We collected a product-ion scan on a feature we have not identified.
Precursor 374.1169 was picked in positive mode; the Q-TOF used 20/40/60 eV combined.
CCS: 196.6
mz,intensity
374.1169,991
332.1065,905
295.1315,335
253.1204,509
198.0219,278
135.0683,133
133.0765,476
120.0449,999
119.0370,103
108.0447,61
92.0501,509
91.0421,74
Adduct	[M+H]+
Neutral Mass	373.1096
Fragments	332.1065 C16H18N3O3S+, 135.0683 C8H9NO+, 133.0765 C8H9N2+, 120.0449 C7H6NO+, 92.0501 C6H6N+
Formula	C18H19N3O4S
Rdbe	11
Smiles	CC(=O)N1CCc2cc(NC(=O)c3cccc(NS(C)(=O)=O)c3)ccc21
